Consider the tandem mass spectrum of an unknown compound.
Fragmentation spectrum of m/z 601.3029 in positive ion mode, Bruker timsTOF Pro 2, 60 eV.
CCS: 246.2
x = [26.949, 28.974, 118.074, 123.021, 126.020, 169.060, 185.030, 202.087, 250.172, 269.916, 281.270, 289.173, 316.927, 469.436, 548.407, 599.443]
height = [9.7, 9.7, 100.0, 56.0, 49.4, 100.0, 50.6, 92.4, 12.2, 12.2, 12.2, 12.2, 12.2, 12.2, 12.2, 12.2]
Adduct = [2M+H]+
Formula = C17H20N2O3
Smiles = COc1cc(C(=O)N2CC(c3ccccc3)CC2(C)C)on1
